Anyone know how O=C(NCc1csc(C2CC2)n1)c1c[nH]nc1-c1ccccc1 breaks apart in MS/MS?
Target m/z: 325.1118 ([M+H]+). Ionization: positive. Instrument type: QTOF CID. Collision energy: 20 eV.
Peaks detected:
mass=325.1124;height=0.56 <C17H17N4OS+>
mass=308.0843;height=0.03 <C17H14N3OS+>
mass=171.0562;height=1.00 <C10H7N2O+>
mass=157.0606;height=0.03
mass=155.0648;height=0.64 <C7H11N2S+>
mass=138.0380;height=0.37 <C7H8NS+>
